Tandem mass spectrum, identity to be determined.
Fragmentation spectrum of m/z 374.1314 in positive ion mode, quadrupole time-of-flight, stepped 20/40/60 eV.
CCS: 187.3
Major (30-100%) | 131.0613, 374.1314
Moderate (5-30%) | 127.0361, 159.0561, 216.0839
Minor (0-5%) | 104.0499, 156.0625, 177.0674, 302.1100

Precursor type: [M+H]+. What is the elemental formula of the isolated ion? C19H18F2N3O3+. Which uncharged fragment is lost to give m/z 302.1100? C3H4O2. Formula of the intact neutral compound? C19H17F2N3O3. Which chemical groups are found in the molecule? carboxylic acid, amide, benzene ring, pyridine, aryl fluoride. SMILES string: O=C(O)CCN(Cc1cccc(F)c1F)C(=O)Cc1c[nH]c2ncccc12. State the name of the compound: 3-{N-[(2,3-difluorophenyl)methyl]-2-{1H-pyrrolo[2,3-b]pyridin-3-yl}acetamido}propanoic acid.
